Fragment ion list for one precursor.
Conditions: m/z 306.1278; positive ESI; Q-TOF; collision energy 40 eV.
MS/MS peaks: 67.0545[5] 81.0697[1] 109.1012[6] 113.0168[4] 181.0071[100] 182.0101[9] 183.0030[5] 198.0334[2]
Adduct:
[M+H]+
Enter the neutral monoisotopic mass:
305.1198
Which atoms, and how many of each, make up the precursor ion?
C15H20N3O2S+
Major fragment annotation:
181.0071 C7H5N2O2S+; 109.1012 C8H13+; 67.0545 C5H7+
m/z 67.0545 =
C5H7+
m/z 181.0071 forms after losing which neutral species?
C8H15N
Elemental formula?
C15H19N3O2S
Unsaturation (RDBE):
8
Which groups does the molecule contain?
amide; thioether; pyrimidine
Tentative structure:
O=C(NCCC1=CCCCC1)c1cnc2n(c1=O)CCS2
Assigned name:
N-[2-(cyclohex-1-en-1-yl)ethyl]-5-oxo-2H,3H,5H-[1,3]thiazolo[3,2-a]pyrimidine-6-carboxamide
